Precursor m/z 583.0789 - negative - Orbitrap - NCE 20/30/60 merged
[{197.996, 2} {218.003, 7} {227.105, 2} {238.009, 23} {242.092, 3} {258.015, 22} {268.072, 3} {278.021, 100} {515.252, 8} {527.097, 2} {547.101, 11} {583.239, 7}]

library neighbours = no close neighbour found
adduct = [M+Cl]-
formula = C23H16F8N4O3
precursor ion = C23H16ClF8N4O3-
fragments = 547.101 C23H15F8N4O3-
neutral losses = ClH (hydrogen chloride) to 547.101
smiles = CNC(=O)c1cc(Oc2ccc(NC(=O)Nc3cc(C(F)(C(F)(F)F)C(F)(F)F)ccc3F)cc2)ccn1
name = APS6-45
